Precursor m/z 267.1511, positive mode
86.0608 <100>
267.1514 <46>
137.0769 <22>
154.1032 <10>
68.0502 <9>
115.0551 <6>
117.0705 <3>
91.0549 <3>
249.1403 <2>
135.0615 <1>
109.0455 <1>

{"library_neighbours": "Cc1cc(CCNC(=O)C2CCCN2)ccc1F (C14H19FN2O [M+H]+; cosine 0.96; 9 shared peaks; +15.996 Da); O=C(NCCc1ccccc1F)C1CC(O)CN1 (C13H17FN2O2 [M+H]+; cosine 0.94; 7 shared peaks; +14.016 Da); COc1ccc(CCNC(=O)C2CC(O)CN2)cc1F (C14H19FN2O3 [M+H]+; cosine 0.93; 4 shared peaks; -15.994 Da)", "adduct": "[M+H]+", "candidate_formulas": "C14H19FN2O2 (+2.9 ppm), C13H24ClFO2 (-4.0 ppm), C14H22N2OS (-5.5 ppm), C7H16F2N8O (+8.7 ppm); 13 CHNOPSFCl formulas within 10 ppm", "formula": "C14H19FN2O2", "precursor_ion": "C14H20FN2O2+", "fragments": "154.1032 C9H13FN+, 137.0769 C9H10F+, 86.0608 C4H8NO+, 68.0502 C4H6N+", "rdbe": "6", "groups": "amide; alcohol; secondary amine; benzene ring; pyrrolidine; aryl fluoride", "smiles": "C1NC(C(=O)NCCc2ccc(F)cc2C)CC1O", "instrument": "Bruker timsTOF Pro 2", "collision_energy": "stepped 20/40/60 eV", "ccs": "159.5"}
